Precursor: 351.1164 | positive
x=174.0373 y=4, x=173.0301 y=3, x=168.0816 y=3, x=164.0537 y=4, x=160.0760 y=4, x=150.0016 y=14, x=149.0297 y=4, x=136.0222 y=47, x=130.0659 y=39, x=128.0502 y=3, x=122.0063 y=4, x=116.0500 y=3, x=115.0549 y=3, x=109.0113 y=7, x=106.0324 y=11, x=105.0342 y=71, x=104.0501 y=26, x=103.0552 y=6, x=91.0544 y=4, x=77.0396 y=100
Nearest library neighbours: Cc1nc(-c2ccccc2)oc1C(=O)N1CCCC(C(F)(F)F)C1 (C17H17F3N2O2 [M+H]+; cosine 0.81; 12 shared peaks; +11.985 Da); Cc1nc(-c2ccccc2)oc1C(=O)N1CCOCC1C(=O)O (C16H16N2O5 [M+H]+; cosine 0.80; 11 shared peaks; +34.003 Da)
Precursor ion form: [M+H]+
Calculate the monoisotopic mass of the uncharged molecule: 350.1089
Formula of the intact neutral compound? C20H18N2O2S
What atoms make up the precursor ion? C20H19N2O2S+
Total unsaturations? 13
Candidate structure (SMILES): c1cccc(-c2nc(C)c(C(=O)N3CCCSc4ccccc43)o2)c1
MS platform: Bruker timsTOF Pro 2
Collision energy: 60 eV
CCS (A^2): 179.1
